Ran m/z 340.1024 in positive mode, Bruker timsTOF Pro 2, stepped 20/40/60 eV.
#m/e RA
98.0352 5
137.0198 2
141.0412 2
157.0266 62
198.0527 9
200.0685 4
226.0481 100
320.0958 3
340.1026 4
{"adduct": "[M+H]+", "formula": "C14H12F3N5O2", "smiles": "Cn1c(C(=O)NCc2n[nH]c(=O)[nH]2)cc2cc(C(F)(F)F)ccc21"}
